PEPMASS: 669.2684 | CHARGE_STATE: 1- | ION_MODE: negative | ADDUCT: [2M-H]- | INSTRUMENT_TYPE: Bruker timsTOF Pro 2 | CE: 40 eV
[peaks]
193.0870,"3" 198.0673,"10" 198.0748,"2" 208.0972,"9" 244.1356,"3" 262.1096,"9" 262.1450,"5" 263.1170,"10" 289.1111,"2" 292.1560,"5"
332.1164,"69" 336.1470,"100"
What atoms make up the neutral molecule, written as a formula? C18H17N5O2
Total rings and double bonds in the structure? 13
Connectivity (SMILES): COC1Cc2ccccc2N(C(=O)c2cncc(-n3ccnn3)c2)C1
